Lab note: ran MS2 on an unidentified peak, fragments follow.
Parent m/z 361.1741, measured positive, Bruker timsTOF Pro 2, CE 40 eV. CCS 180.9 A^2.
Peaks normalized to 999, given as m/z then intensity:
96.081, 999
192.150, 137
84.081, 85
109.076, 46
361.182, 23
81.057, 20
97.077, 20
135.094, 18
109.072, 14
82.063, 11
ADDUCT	[M+Na]+
NEUTRAL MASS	338.1855
PRECURSOR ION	C18H22N6NaO+
FRAGMENTS	192.150 C11H18N3+, 96.081 C6H10N+, 84.081 C5H10N+
FORMULA	C18H22N6O
RDBE	11
GROUPS	tertiary amine; pyridine; pyrrolidine; pyrazole
SMILES	Cc1cc(C)n(CC2CCCN2Cc2nc(-c3ccccn3)no2)n1
